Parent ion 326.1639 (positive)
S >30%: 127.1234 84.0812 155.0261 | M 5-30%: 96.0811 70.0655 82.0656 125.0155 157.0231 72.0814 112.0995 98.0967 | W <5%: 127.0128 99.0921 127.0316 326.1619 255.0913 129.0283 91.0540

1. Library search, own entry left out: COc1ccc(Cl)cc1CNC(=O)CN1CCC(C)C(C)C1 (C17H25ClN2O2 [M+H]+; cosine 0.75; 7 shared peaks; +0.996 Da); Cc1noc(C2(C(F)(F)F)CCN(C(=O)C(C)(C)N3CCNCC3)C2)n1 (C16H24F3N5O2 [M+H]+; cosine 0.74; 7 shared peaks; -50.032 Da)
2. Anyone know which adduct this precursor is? [M+H]+
3. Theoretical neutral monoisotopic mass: 325.1557
4. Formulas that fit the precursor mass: C13H27NO6S (+2.2 ppm), C15H29Cl2NO2 (-2.8 ppm), C16H24ClN3O2 (+2.8 ppm), C9H20F5N5O2 (+8.9 ppm), C21H24ClN (-9.5 ppm); 31 CHNOPSFCl formulas within 10 ppm
5. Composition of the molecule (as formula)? C16H24ClN3O2
6. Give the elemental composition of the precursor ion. C16H25ClN3O2+
7. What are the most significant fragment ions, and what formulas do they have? 155.0261 C8H8ClO+, 127.1234 C7H15N2+, 84.0812 C5H10N+
8. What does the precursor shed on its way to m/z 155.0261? C8H17N3O
9. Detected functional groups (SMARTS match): amide; methoxy; tertiary amine; benzene ring; aryl chloride
10. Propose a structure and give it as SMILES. c1cc(OC)c(CNC(=O)CN2CCCN(C)CC2)cc1Cl
11. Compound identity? N-[(5-chloro-2-methoxyphenyl)methyl]-2-(4-methyl-1,4-diazepan-1-yl)acetamide
12. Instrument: Bruker timsTOF Pro 2
13. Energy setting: 40 eV
14. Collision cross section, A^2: 174.7
